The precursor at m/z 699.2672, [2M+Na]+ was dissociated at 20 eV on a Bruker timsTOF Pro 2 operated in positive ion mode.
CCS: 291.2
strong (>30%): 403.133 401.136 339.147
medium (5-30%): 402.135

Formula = C18H18N4O3
